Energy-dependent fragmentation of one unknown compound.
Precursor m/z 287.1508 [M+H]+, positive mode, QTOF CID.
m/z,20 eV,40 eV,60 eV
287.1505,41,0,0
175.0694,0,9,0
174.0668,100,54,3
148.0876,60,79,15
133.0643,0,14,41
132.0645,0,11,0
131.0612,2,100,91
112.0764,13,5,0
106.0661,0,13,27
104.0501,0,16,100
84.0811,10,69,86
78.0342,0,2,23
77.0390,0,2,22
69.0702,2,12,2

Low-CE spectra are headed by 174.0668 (C9H8N3O+); high-CE spectra are headed by 104.0501 (C7H6N+).
Empirical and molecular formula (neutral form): C15H18N4O2
Annotation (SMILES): CCc1cccnc1-c1noc(C2(C)CCCNC2=O)n1
